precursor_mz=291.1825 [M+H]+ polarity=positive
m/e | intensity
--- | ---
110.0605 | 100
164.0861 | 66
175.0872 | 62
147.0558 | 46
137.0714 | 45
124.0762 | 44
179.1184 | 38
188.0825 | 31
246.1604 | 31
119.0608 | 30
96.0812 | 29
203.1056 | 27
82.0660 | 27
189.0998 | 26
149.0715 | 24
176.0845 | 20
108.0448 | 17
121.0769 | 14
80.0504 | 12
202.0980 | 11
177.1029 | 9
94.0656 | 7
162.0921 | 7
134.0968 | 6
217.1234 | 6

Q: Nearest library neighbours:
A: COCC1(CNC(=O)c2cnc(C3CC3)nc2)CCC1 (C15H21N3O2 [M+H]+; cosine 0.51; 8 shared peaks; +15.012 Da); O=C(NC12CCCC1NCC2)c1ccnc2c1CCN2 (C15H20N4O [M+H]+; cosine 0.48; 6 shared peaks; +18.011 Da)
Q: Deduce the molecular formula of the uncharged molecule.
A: C15H22N4O2
Q: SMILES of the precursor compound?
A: CCC(NC(=O)c1cnc(C2CC2)nc1)(C(N)=O)C(C)C
Q: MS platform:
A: Bruker timsTOF Pro 2
Q: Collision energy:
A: 40 eV
Q: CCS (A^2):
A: 176.4
